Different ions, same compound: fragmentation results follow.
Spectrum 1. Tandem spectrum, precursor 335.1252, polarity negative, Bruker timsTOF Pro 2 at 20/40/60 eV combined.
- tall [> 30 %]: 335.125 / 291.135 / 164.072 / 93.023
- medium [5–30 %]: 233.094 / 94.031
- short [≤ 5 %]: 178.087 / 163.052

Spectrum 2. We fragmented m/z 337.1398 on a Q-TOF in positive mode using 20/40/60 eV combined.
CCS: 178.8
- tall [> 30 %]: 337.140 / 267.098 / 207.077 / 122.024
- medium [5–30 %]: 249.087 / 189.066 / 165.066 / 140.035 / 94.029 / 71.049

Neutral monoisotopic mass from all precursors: 336.1325 from 335.1252 as [M-H]-, 336.1325 from 337.1398 as [M+H]+.
formula	C16H20N2O6
fragments	from the [M-H]- precursor, 291.135 C15H19N2O4-; 233.094 C12H13N2O3-; 164.072 C9H10NO2-; 94.031 C5H4NO-; 93.023 C5H3NO-
name	2-{4-[2-(oxolan-3-yloxy)pyridine-4-carbonyl]morpholin-3-yl}acetic acid
smiles	O=C(O)CC1COCCN1C(=O)c1ccnc(OC2CCOC2)c1
